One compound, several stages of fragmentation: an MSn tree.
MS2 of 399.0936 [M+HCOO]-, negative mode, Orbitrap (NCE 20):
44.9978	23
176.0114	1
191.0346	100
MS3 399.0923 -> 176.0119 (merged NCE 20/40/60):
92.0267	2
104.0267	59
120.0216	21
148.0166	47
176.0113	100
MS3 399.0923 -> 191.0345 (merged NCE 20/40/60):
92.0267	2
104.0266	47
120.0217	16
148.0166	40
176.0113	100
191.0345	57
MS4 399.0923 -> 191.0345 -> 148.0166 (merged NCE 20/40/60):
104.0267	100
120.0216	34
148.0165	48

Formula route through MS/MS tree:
C17H19O11- -(C8H15O7)-> C9H4O4-
C17H19O11- -(C7H12O7)-> C10H7O4- -(C2H3O)-> C8H4O3-
{"formula": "C16H18O9", "np_class": "Shikimates and Phenylpropanoids; Coumarins; Simple coumarins", "name": "Magnolioside", "smiles": "OC1C(Oc2cc3ccc(=O)oc3cc2OC)OC(CO)C(O)C1O", "reported_from": "Artemisia santolinifolia, Artemisia gmelinii and 2 more"}
